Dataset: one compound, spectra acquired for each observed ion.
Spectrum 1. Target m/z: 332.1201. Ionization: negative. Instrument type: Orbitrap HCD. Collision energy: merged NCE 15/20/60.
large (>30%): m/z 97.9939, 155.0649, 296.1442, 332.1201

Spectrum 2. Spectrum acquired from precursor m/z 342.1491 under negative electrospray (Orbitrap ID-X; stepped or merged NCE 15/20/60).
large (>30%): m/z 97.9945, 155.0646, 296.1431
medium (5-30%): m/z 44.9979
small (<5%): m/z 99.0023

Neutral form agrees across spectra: 297.1507 from 332.1201 as [M+Cl]-; 297.1509 from 342.1491 as [M+HCOO]-.
formula: C14H23N3O2S
fragments: from the [M+HCOO]- precursor, 296.1431 C14H22N3O2S-, 155.0646 C7H11N2S-, 99.0023 C3H3N2S-, 97.9945 C3H2N2S-
smiles: CC(C)(C)c1cnc(NC(=O)NC2CC(O)C2(C)C)s1
